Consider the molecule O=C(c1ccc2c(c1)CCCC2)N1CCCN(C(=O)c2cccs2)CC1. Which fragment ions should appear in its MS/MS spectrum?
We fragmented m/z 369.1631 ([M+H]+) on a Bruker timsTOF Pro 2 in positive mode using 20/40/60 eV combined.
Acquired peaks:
{"peak_list": [[159.081,100],[91.055,16],[369.164,13],[131.086,13],[116.063,5],[129.070,4],[115.055,2]]}
